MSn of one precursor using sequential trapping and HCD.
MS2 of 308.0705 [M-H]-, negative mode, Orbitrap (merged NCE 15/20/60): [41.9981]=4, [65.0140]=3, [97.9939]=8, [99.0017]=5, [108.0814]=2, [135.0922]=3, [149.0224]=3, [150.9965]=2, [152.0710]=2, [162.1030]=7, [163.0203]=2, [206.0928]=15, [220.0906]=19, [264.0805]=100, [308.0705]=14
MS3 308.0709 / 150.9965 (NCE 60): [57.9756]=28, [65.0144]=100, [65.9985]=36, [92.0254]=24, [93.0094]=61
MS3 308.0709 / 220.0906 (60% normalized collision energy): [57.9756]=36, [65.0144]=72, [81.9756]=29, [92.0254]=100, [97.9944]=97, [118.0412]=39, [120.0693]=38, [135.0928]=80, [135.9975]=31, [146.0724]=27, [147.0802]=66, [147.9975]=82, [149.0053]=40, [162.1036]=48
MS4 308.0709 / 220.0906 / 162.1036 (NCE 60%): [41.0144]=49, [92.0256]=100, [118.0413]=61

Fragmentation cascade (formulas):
C13H14N3O4S-, minus C7H11NO3 gives C6H3N2OS-
C13H14N3O4S-, minus C2O4 gives C11H14N3S-, minus C2H2S gives C9H12N3-
Suggest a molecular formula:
C13H15N3O4S
Top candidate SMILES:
CC(C)CC(NC(=O)c1cnc2sccn2c1=O)C(=O)O
